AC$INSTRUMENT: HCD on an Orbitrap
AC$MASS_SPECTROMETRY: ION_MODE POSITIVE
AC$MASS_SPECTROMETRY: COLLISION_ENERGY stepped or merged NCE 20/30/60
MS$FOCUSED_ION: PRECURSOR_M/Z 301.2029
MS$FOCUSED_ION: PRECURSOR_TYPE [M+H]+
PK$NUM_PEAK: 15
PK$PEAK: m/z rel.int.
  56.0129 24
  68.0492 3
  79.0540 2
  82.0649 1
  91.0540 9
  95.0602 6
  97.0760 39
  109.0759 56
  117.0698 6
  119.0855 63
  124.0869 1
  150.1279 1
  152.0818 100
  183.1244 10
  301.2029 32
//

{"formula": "C17H24N4O", "smiles": "Cc1ccc(C(C)N(C)C(=O)NCc2cc(C)nn2C)cc1"}
